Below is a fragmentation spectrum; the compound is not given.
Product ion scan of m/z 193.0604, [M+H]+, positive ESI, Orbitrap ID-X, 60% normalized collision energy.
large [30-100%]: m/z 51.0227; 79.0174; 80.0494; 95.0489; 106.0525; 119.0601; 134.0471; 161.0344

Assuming [M+H]+, subtracting the adduct gives 193.0604 - 1.0073 = 192.0531 Da for the neutral.
Tolerance 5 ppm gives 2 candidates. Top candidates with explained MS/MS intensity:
C7H10F2N2S -0.8 ppm, 32%
C9H8N2O3 -1.9 ppm, 100%
The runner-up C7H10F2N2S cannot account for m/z 134.0471, which C9H8N2O3 explains as C7H6N2O+.
Looks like C9H8N2O3 is the answer: fragments fit, -1.9 ppm, RDBE 7.
Fragment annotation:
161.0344 C8H5N2O2+, loss of CH4O
134.0471 C7H6N2O+, loss of C2H3O2
119.0601 C7H7N2+, loss of C2H2O3
106.0525 C6H6N2+, loss of C3H3O3
Answer: C9H8N2O3, Cn1c(=O)[nH]c2cc(C(=O)O)ccc21
